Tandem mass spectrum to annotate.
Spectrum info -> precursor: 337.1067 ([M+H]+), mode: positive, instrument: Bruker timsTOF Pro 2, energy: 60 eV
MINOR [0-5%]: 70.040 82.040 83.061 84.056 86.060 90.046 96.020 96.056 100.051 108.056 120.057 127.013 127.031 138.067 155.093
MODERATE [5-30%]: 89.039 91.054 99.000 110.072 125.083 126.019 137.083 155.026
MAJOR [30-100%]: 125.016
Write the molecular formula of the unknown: C15H17ClN4O3
Deduced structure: COc1cccc(Cl)c1CC(=O)NC1CCOC1c1ncn[nH]1
